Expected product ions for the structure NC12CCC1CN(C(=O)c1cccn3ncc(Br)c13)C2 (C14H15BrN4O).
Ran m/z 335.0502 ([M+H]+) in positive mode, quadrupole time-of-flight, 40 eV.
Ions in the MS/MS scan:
94.066:42 116.037:38 117.045:36 118.053:29 145.040:178 167.945:52 194.956:917 222.951:999
CCS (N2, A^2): 164.2
